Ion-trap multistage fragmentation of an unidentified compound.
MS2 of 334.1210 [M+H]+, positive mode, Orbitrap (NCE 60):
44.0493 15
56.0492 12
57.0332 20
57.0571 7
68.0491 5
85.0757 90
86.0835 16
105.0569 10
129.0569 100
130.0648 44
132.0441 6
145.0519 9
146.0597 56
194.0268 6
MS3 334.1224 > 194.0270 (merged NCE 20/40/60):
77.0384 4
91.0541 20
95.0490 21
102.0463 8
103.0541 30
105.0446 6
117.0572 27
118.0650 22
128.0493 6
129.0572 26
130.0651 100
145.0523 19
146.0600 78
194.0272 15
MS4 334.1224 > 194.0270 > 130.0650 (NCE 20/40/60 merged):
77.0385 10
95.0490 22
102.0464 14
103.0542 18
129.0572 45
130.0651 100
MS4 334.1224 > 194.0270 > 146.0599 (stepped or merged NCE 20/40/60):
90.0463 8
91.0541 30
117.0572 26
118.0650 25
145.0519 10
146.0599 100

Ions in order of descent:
C16H20N3O3S+ -(C7H12N2O)-> C9H8NO2S+ -(O2S)-> C9H8N+
C16H20N3O3S+ -(C7H12N2O)-> C9H8NO2S+ -(OS)-> C9H8NO+
Formula	C16H19N3O3S
Smiles	CCC(=O)N1CCN(S(=O)(=O)c2cccc3cnccc23)CC1
